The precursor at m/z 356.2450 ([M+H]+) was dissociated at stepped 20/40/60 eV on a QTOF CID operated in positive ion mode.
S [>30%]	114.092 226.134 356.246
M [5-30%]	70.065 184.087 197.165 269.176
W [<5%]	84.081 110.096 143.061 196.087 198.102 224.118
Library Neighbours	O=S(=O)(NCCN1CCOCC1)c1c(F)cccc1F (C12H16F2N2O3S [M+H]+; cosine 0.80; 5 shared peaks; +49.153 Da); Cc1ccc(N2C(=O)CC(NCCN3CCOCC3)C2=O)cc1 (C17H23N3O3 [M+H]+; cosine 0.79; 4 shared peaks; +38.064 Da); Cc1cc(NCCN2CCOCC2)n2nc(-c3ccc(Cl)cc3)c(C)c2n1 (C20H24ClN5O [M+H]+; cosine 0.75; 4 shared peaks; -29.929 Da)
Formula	C20H29N5O
Fragments	226.134 C14H16N3+; 197.165 C11H21N2O+; 114.092 C6H12NO+
Diagnostic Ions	84.081 = tetrahydropyridinium (piperidine type)
Groups	tertiary amine, benzene ring, piperidine, morpholine, pyrimidine
Smiles	Cc1ccc2ncnc(NC3CCCN(CCN4CCOCC4)C3)c2c1
